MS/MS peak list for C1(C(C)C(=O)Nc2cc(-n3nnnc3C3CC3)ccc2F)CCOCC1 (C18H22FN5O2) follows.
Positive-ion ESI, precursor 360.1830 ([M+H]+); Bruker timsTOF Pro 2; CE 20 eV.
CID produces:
[360.1836,1.00] [192.0938,0.72] [317.1660,0.53] [83.0494,0.34] [220.1001,0.20] [97.0654,0.16] [95.0864,0.16] [113.0971,0.10] [141.0917,0.09] [190.0777,0.06] [218.0739,0.03] [69.0701,0.03] [332.1781,0.03] [83.0856,0.02]
CCS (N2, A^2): 192.3
